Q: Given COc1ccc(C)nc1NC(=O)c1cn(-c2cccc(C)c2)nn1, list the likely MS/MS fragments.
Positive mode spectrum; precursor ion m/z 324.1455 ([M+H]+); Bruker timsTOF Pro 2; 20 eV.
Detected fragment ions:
intense [above 30% of base peak]	296.1400
moderate [5-30%]	139.0871; 148.0762; 179.0817; 253.1215; 264.1135; 268.1448; 281.1163; 324.1461
faint [below 5%]	120.0813; 149.0732; 158.0605; 165.0664
CCS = 181.8
